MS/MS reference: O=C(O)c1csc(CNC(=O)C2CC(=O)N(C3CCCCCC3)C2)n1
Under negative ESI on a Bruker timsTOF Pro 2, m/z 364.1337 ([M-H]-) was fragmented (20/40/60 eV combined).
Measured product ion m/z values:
strong (>30%): 320.143 [C16H22N3O2S-] 113.016
medium (5-30%): 364.133 [C17H22N3O4S-] 279.118 247.147
weak (<5%): 224.131 286.156
